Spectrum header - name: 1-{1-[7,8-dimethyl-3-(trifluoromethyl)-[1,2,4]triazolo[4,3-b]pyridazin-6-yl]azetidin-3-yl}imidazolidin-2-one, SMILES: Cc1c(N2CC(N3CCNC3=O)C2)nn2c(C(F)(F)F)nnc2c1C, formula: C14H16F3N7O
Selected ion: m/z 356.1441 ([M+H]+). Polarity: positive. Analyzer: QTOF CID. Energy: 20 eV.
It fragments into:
87.0558; 5% = C3H7N2O+ | 140.0831; 18% = C6H10N3O+ | 244.0815; 52% = C9H9F3N5+ | 270.0966; 12% = C11H11F3N5+ | 327.1184; 27% = C13H14F3N6O+ | 356.1443; 100% = C14H17F3N7O+
Collision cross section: 175.2
